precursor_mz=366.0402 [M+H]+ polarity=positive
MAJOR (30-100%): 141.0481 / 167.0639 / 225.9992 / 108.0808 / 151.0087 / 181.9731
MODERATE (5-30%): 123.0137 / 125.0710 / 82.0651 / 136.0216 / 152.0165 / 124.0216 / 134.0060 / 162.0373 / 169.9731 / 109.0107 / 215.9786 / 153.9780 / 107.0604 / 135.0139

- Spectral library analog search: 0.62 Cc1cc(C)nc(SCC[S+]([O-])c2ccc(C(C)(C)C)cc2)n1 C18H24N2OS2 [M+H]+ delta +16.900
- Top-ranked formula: C15H15N3O2S3
- Assign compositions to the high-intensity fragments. 225.9992 C9H8NO2S2+; 181.9731 C7H4NOS2+; 167.0639 C8H11N2S+; 141.0481 C6H9N2S+; 136.0216 C7H6NS+; 134.0060 C7H4NS+; 124.0216 C6H6NS+; 123.0137 C6H5NS+
- Inferred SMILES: Cc1cc(C)nc(SCCS(=O)(=O)c2nc3ccccc3s2)n1
- Which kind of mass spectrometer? Orbitrap ID-X
- Which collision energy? NCE 60%
